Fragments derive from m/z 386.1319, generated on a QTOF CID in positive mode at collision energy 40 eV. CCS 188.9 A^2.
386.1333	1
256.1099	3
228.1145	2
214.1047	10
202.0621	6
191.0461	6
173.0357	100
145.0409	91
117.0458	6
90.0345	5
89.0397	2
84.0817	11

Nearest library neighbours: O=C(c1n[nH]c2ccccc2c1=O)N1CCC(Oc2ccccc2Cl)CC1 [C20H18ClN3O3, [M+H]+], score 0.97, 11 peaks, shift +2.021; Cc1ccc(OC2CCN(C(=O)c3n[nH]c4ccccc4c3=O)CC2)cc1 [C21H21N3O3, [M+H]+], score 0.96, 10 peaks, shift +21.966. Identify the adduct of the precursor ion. [M+H]+. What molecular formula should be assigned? C20H17F2N3O3. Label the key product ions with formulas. 214.1047 C11H14F2NO+, 84.0817 C5H10N+. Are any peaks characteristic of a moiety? 84.0817 = tetrahydropyridinium (piperidine type). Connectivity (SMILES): O=C(c1n[nH]c2ccccc2c1=O)N1CCC(Oc2ccc(F)cc2F)CC1.
